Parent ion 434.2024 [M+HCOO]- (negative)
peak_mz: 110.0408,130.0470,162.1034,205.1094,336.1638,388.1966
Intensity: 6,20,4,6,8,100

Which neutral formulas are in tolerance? C18H30F2N3O2P (-0.4 ppm), C17H26F3N5O2 (+0.9 ppm), C16H32N5O2PS (+7.1 ppm), C15H25F6N5 (+7.1 ppm), C14H30ClF2N5O3 (+9.4 ppm); 61 CHNOPSFCl formulas within 10 ppm. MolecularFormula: C17H26F3N5O2. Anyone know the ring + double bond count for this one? 6. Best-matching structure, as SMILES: COC1(C(F)(F)F)CCN(C(=O)NC2CCc3nnc(C(C)C)n3C2)CC1. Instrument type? Bruker timsTOF Pro 2. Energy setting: stepped 20/40/60 eV. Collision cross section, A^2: 278.9.
